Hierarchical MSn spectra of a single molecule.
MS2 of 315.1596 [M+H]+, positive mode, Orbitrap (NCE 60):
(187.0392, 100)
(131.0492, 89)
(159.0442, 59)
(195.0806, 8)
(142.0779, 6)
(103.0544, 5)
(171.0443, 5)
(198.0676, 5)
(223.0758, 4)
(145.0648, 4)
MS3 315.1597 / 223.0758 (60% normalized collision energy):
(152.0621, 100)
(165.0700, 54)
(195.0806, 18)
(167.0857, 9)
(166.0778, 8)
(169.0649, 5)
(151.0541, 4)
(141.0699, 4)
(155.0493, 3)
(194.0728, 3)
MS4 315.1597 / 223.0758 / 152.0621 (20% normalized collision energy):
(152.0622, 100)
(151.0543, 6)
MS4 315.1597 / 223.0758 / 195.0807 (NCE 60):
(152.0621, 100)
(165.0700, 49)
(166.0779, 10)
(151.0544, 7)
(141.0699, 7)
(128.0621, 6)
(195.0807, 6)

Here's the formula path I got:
C19H23O4+, minus C4H12O2 gives C15H11O2+, minus C3H3O2 gives C12H8+
C19H23O4+, minus C4H12O2 gives C15H11O2+, minus CO gives C14H11O+
State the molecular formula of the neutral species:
C19H22O4
Class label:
Coumarins and derivatives / Furanocoumarins
Resolved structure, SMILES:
CC(C)=CCc1c2c(cc3ccc(=O)oc13)CC(C(C)(C)O)O2
Title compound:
2-(2-hydroxypropan-2-yl)-9-(3-methylbut-2-enyl)-2,3-dihydrofuro[3,2-g]chromen-7-one
